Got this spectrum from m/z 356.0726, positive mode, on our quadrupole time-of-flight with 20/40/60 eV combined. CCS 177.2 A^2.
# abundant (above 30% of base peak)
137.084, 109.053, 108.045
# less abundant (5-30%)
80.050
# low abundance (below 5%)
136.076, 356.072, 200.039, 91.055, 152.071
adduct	[M+H]+
formula	C16H18ClNO4S
smiles	CCOc1ccccc1NS(=O)(=O)c1cc(Cl)ccc1OCC
name	5-chloro-2-ethoxy-N-(2-ethoxyphenyl)benzene-1-sulfonamide
